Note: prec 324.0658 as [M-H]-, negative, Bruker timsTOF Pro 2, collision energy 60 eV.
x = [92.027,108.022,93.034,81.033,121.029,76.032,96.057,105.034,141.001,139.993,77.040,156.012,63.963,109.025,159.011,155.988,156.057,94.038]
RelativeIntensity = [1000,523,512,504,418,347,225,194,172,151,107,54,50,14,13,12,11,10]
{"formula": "C13H15N3O5S", "smiles": "CCOc1ccc(S(=O)(=O)Nc2ccn(C)n2)cc1C(=O)O"}
